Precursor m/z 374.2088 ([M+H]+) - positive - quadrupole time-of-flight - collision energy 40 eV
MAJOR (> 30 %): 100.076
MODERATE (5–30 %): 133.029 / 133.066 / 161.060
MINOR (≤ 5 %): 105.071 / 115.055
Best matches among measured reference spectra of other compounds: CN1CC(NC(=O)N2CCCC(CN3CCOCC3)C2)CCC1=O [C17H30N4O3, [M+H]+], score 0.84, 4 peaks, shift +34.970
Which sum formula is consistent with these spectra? C20H27N3O4
What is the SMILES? C=CCOc1ccccc1C(=O)N1CCN(C(=O)CN2CCOCC2)CC1
